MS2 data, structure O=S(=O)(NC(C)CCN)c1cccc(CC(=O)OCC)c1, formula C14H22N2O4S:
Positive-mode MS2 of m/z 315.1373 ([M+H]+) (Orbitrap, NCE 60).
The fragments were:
mz 55.0540 intens 16 C4H7+; mz 72.0805 intens 14 C4H10N+; mz 79.0539 intens 81 C6H7+; mz 85.0757 intens 11 C4H9N2+; mz 89.0382 intens 29 C7H5+; mz 107.0487 intens 54 C7H7O+; mz 135.0436 intens 100 C8H7O2+; mz 191.0811 intens 10
